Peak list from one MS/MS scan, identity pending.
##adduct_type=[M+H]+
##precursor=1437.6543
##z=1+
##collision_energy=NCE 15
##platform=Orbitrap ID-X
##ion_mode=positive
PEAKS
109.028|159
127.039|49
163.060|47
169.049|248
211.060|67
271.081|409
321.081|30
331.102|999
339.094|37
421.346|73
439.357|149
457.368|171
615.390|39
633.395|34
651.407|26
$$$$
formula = C67H104O33
np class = Terpenoids / Triterpenoids / Oleanane triterpenoids
groups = carboxylic acid; ester; alcohol; glycoside
smiles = CC(=O)OCC1OC(OC2C(O)COC(OC3C(O)C(C)(C)CC4C5=CCC6C7(C)CCC(OC8OC(C(=O)O)C(O)C(O)C8OC8OC(CO)C(O)C(O)C8OC8OC(CO)C(O)C(O)C8O)C(C)(CO)C7CCC6(C)C5(C)CCC43C)C2O)C(OC(C)=O)C(OC(C)=O)C1OC(C)=O
name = soyasaponin Ab
